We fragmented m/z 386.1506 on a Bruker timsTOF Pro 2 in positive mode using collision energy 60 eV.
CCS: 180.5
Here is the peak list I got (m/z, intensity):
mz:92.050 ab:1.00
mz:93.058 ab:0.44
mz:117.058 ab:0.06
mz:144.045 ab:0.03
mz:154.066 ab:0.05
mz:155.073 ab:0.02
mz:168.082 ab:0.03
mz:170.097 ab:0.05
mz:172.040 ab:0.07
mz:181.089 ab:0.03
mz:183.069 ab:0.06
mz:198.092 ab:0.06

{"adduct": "[M+H]+", "fragments": "198.092 C13H12NO+, 183.069 C12H9NO+, 172.040 C10H6NO2+, 93.058 C6H7N+, 92.050 C6H6N+", "formula": "C23H19N3O3", "rdbe": "16", "groups": "amide, benzene ring, pyridine", "smiles": "O=C(NCc1ccc(OCc2ccccn2)cc1)c1c[nH]c(=O)c2ccccc12"}
